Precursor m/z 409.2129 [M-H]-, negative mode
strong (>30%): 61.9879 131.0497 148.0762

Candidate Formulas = C24H30N2O4 (-0.9 ppm), C15H32FN6O4P (-1.2 ppm), C16H32ClFN6O3 (-1.6 ppm), C27H29F3 (-4.8 ppm); 40 CHNOPSFCl formulas within 5 ppm
Formula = C24H30N2O4
Fragments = 148.0762 C9H10NO-, 131.0497 C9H7O-
Rdbe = 11
Groups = phenol; urea; benzene ring
Smiles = Oc1cccc2c1CCC2NC(=O)NCC1(c2ccc(OCC)cc2)CCOCC1
Instrument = Orbitrap ID-X
Collision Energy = NCE 60%
